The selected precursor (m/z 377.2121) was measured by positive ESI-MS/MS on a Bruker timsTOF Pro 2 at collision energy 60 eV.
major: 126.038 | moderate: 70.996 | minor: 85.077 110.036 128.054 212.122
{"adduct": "[M+H]+", "neutral_mass": "376.2045", "candidate_formulas": "C20H31F3OS (+0.1 ppm), C18H28N6OS (+0.8 ppm), C15H29FN6O2S (-2.3 ppm), C20H29ClN4O (+4.9 ppm), C10H29FN8O4S (+8.4 ppm); 54 CHNOPSFCl formulas within 10 ppm", "formula": "C18H28N6OS", "fragments": "126.038 C6H8NS+; 110.036 C4H4N3O+", "smiles": "CCc1nc(CN2CCN(C(=O)Nc3cnn(C(C)(C)C)c3)CC2)cs1"}
